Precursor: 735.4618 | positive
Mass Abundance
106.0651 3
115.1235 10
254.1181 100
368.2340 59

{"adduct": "[2M+H]+", "neutral_mass": "367.2260", "formula": "C22H29N3O2", "rdbe": "10", "smiles": "CCN1CCN(Cc2ccc(NC(=O)CCOc3ccccc3)cc2)CC1", "instrument": "Bruker timsTOF Pro 2", "collision_energy": "40 eV", "ccs": "273.2"}
